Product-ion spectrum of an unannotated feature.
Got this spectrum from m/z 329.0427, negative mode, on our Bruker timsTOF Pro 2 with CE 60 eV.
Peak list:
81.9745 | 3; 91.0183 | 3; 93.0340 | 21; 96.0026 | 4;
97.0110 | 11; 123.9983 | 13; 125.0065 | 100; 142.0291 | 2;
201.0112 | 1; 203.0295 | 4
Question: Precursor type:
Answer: [M-H]-
Question: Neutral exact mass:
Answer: 330.0497
Question: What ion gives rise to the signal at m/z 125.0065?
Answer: C6H5OS-
Question: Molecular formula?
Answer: C16H14N2O2S2
Question: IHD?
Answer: 11
Question: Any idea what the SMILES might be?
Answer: Cc1sc2nc(C3CSc4ccccc4O3)[nH]c(=O)c2c1C
